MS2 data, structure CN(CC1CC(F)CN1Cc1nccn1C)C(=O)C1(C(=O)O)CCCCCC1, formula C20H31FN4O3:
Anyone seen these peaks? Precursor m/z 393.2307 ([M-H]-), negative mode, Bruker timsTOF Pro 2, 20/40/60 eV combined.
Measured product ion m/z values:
154.1241  100 (C9H16NO-)
349.2407  30 (C19H30FN4O-)
329.2333  12 (C19H29N4O-)
205.1470  10
347.1613  4
260.1775  4
Ion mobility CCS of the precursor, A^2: 193.8
